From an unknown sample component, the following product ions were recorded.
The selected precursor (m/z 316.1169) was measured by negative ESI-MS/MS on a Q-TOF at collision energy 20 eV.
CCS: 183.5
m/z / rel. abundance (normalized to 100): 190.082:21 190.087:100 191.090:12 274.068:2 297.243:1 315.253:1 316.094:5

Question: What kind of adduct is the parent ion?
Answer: [M-H]-
Question: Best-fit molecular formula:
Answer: C15H18F3NO3
Question: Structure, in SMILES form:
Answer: Cc1cc2c(cc1C)OC(C(=O)NCCC(O)C(F)(F)F)C2
